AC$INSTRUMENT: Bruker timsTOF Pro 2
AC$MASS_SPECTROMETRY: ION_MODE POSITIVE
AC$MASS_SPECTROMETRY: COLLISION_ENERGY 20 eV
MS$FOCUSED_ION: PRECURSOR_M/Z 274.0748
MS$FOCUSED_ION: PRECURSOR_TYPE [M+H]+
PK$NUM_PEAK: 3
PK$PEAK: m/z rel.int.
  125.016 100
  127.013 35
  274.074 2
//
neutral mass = 273.0669
formula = C14H12ClN3O
smiles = Cc1nn(Cc2ccc(Cl)cc2)c(=O)c(C#N)c1C
